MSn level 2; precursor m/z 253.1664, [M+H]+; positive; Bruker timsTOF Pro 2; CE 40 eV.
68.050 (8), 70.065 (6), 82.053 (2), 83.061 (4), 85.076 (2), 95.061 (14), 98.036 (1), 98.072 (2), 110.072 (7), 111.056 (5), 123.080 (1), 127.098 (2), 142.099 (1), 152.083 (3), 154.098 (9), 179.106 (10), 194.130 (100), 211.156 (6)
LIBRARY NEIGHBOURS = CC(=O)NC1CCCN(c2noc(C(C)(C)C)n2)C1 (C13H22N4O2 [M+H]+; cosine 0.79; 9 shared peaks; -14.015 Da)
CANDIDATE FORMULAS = C12H20N4O2 (+2.0 ppm), C10H25N2O3P (-4.6 ppm), C7H21ClN8 (+5.4 ppm), C11H24O6 (+7.3 ppm); 6 CHNOPSFCl formulas within 10 ppm
FORMULA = C12H20N4O2
DIAGNOSTIC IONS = 70.065 = pyrrolinium (proline/pyrrolidine immonium)
GROUPS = amide, pyrrolidine
SMILES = CC(=O)NC1CCN(c2noc(C(C)(C)C)n2)C1
